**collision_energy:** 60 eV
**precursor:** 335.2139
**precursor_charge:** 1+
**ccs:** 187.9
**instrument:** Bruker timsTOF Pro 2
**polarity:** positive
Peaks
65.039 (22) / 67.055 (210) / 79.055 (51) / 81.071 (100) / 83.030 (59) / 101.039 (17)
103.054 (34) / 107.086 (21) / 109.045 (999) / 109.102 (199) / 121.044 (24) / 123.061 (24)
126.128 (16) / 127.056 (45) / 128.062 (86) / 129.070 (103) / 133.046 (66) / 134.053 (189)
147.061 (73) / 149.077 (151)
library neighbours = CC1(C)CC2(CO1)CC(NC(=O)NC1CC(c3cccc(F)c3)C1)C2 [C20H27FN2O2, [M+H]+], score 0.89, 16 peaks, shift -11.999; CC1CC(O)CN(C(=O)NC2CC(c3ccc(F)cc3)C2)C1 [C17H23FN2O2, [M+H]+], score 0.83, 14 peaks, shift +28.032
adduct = [M+H]+
formula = C19H27FN2O2
groups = alcohol; urea; benzene ring; aryl fluoride
smiles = O=C(NCCC1CCCCC1O)NC1CC(c2ccccc2F)C1
